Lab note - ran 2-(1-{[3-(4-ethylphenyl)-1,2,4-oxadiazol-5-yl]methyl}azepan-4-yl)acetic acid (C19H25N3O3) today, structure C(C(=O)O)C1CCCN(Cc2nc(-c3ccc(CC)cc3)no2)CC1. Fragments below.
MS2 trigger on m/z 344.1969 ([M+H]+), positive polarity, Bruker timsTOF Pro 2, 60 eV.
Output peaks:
| M/Z | rel. int. | label |
| :-: | :-: | :-: |
| 79.055 | 16 | C6H7+ |
| 81.070 | 37 | C6H9+ |
| 85.065 | 28 | C5H9O+ |
| 93.070 | 5 | C7H9+ |
| 95.086 | 31 | C7H11+ |
| 96.081 | 6 | C6H10N+ |
| 99.081 | 6 | C6H11O+ |
| 110.097 | 22 | C7H12N+ |
| 123.081 | 6 | C8H11O+ |
| 124.113 | 17 | C8H14N+ |
| 127.076 | 7 | C7H11O2+ |
| 170.119 | 100 | C9H16NO2+ |
